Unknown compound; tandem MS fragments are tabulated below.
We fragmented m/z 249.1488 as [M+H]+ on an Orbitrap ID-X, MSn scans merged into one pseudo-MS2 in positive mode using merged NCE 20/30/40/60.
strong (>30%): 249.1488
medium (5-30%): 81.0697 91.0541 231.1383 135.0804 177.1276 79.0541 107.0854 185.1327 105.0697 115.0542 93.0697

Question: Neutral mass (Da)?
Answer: 248.1412
Question: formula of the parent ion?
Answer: C15H21O3+
Question: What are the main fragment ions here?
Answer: 231.1383 C15H19O2+; 185.1327 C14H17+; 177.1276 C12H17O+; 135.0804 C9H11O+; 107.0854 C8H11+; 91.0541 C7H7+; 81.0697 C6H9+; 79.0541 C6H7+
Question: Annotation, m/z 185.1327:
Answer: C14H17+
Question: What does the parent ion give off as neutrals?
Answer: H2O (water) to 231.1383
Question: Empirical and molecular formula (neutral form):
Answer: C15H20O3
Question: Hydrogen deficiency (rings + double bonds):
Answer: 6
Question: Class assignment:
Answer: Prenol lipids / Sesquiterpenoids
Question: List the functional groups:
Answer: carboxylic acid; ketone
Question: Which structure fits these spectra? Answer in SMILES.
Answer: C1CC(C)C2CC(=O)C(C)=C2CC1C(=C)C(=O)O
Question: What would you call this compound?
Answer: Rupestonic acid
